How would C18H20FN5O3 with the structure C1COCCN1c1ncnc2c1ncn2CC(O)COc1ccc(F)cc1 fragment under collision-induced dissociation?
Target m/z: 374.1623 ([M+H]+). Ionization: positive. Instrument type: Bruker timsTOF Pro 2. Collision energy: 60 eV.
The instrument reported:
mass|rel. int.|label
218.1044|100|
174.0780|53|C8H8N5+
246.1355|44|
162.0791|35|
202.1094|24|
160.0632|23|
135.0668|20|C6H7N4+
161.0766|19|
175.0855|18|
147.0673|18|
134.0606|18|
148.0687|15|
188.0937|13|
206.1046|12|
133.0505|11|C6H5N4+
103.0544|7|C8H7+
Collision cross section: 190.2
